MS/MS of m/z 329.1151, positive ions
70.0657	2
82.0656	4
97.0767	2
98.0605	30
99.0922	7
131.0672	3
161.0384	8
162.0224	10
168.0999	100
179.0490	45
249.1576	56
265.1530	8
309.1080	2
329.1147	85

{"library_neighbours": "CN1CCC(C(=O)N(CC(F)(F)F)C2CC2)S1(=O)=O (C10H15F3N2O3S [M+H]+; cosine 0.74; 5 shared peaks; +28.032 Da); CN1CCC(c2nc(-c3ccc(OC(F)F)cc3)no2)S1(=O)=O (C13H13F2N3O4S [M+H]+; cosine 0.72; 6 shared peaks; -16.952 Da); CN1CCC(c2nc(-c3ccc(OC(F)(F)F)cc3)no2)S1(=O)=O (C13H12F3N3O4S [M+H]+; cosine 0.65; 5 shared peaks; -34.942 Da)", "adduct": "[M+H]+", "formula": "C12H19F3N2O3S", "fragments": "265.1530 C12H20F3N2O+; 249.1576 C12H20F3N2+; 179.0490 C5H11N2O3S+; 168.0999 C7H13F3N+; 162.0224 C5H8NO3S+; 161.0384 C5H9N2O2S+; 98.0605 C5H8NO+; 82.0656 C5H8N+", "smiles": "CN1CCC(C(=O)NC2(C(F)(F)F)CCCCC2)S1(=O)=O", "instrument": "Bruker timsTOF Pro 2", "collision_energy": "20 eV", "ccs": "167.5"}
